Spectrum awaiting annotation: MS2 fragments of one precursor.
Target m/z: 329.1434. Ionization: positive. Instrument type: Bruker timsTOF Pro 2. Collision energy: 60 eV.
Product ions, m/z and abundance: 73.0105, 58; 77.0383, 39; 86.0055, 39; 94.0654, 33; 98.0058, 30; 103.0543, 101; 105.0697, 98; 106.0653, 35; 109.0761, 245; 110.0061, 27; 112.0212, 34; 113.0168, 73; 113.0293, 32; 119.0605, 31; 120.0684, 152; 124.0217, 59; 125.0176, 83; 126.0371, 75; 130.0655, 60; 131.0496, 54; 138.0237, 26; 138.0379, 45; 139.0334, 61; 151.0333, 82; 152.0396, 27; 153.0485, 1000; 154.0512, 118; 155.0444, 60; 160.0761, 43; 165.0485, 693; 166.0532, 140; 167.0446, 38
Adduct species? [M+H]+. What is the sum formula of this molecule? C17H20N4OS. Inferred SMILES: C(CNCc1c(C)nc2sc(C)cn12)c1cccc(C(N)=O)c1.
